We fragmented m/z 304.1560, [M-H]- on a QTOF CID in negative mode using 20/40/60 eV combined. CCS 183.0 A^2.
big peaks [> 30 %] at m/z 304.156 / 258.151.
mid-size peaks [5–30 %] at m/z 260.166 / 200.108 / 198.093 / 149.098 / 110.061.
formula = C17H23NO4
neutral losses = CO2 (carbon dioxide) to 260.166; CH2O2 (formic acid (or H2O + CO)) to 258.151
rdbe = 7
groups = carboxylic acid, amide, benzene ring, piperidine
smiles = CC(C)OCc1ccc(C(=O)N2CCCCC2C(=O)O)cc1
name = (2R)-1-{4-[(propan-2-yloxy)methyl]benzoyl}piperidine-2-carboxylic acid
